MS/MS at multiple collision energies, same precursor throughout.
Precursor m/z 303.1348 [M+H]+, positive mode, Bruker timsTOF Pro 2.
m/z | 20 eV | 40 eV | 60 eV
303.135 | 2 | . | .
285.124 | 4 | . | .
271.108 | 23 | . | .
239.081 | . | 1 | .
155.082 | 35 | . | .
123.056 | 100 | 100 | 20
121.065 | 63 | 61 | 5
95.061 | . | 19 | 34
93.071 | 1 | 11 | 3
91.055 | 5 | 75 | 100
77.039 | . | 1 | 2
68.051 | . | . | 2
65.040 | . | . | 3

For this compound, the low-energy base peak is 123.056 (C6H7N2O+) and the high-energy base peak is 91.055 (C7H7+).
1. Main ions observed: 271.108 C15H15N2O3+; 155.082 C7H11N2O2+; 123.056 C6H7N2O+; 121.065 C8H9O+; 95.061 C5H7N2+; 93.071 C7H9+; 91.055 C7H7+
2. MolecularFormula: C16H18N2O4
3. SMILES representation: COC(=O)c1[nH]c(C)cc1NC(=O)Cc1ccccc1OC
